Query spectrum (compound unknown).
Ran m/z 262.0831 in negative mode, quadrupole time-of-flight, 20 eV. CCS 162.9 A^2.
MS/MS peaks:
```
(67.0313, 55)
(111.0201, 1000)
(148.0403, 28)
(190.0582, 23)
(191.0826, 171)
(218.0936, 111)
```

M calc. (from [M-H]-): 262.0831 + 1.0073 = 263.0904 Da
Got 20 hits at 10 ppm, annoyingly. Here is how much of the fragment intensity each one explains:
C12H13N3O4 -0.9 ppm, 94%
C9H14FN3O5 -5.2 ppm, 76%
C10H12F3N3O2 +8.4 ppm, 90%
The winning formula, C12H13N3O4, shows a -0.9 ppm deviation and RDBE 8.
Fragments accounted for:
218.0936 C11H12N3O2-, loss of carbon dioxide (CO2)
111.0201 C4H3N2O2-, loss of C8H9NO2
67.0313 C3H3N2-, loss of C9H9NO4
These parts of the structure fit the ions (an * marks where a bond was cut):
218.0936 *c1cn(CCNC(=O)c2cc(C)co2)cn1
111.0201 *n1cnc(C(=O)O)c1
67.0313 *c1cn(*)cn1
Final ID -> C(CNC(=O)c1cc(C)co1)n1cnc(C(=O)O)c1 | C12H13N3O4
